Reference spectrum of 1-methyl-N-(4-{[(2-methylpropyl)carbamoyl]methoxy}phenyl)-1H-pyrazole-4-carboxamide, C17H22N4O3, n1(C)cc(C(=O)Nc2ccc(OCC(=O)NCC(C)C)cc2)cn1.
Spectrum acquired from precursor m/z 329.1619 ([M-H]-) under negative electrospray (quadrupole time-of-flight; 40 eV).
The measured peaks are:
| m/z | rel. int. |
|---|---|
| 107.0378 | 83 |
| 108.0333 | 6 |
| 134.0246 | 23 |
| 171.0568 | 20 |
| 172.0519 | 3 |
| 199.0366 | 4 |
| 214.0623 | 100 |
| 215.0700 | 62 |
